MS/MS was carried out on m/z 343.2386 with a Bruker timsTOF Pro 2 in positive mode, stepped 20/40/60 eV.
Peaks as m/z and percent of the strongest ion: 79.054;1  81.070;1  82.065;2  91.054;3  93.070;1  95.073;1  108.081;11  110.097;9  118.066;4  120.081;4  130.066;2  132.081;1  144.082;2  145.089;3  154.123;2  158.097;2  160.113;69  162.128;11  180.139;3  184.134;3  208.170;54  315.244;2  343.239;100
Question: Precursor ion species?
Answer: [M+H]+
Question: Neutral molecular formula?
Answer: C21H30N2O2
Question: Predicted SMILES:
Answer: Cc1ccc(N2CCCC(N3CCC4(CCOCC4)CC3)C2=O)cc1
